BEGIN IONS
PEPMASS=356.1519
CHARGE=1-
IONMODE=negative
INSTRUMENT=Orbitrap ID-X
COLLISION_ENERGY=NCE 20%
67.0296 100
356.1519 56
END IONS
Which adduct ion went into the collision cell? [M-H]-. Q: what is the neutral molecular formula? C21H19N5O. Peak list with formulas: 67.0296 C3H3N2-. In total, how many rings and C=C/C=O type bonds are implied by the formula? 15. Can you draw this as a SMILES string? O=C(Nc1ccc(Cn2ccnc2)cc1)c1cccc(Cn2ccnc2)c1.
